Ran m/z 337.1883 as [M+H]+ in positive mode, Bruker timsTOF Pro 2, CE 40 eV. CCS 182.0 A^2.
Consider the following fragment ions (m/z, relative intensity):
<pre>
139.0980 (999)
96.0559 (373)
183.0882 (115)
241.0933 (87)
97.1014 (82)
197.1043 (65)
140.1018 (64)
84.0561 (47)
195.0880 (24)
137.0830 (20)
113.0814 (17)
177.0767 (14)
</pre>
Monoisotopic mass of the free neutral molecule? 336.1798
What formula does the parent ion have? C16H25N4O4+
Determine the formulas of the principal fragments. 241.0933 C9H13N4O4+, 197.1043 C8H13N4O2+, 183.0882 C7H11N4O2+, 139.0980 C6H11N4+, 97.1014 C7H13+, 96.0559 C4H6N3+, 84.0561 C3H6N3+
Give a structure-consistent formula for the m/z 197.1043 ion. C8H13N4O2+
Which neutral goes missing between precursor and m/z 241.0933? C7H12
Give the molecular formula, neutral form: C16H24N4O4
Calculate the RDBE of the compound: 7
Which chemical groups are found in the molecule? carboxylic acid; amide
SMILES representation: C1(OCC(=O)N2Cc3nnc(C)n3CC2C(=O)O)CCCCC1C
Name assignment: 3-methyl-7-{2-[(2-methylcyclohexyl)oxy]acetyl}-5H,6H,7H,8H-[1,2,4]triazolo[4,3-a]pyrazine-6-carboxylic acid
